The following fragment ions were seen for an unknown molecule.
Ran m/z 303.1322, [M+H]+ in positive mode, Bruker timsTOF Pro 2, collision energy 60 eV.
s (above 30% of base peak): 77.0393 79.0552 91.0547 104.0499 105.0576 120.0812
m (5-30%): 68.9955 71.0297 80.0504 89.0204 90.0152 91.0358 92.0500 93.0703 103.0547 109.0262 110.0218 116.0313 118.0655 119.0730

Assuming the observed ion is [M+H]+, M is 303.1322 - 1.0073 = 302.1249 Da.
Taking C14H17F3N2O2 from the 38 candidates at 10 ppm (+2.4 ppm error, RDBE 6).
Here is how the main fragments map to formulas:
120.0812 C8H10N+, loss of C6H8F3NO2
105.0576 C7H7N+, loss of C7H11F3NO2
104.0499 C7H6N+, loss of C7H12F3NO2
91.0547 C7H7+, loss of C7H11F3N2O2
91.0358 C4H5F2+, loss of C10H13FN2O2
Explained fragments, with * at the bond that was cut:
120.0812 *c1cccc(N(C)C)c1
Here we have 1-[3-(dimethylamino)benzoyl]-3-(trifluoromethyl)pyrrolidin-3-ol, C14H17F3N2O2, whose SMILES is CN(C)c1cccc(C(=O)N2CCC(O)(C(F)(F)F)C2)c1.
